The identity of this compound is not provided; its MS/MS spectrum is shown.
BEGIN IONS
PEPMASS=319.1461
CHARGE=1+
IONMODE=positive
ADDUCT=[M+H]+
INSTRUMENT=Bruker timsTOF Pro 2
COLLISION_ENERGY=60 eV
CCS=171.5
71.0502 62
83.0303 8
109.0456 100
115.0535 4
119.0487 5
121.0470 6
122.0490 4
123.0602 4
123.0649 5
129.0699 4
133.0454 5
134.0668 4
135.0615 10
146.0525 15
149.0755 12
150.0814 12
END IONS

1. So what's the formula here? C17H19FN2O3
2. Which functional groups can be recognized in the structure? benzene ring, aryl fluoride
3. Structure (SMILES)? Fc1cccc(C2(c3nc(C4CCCO4)no3)CCOCC2)c1
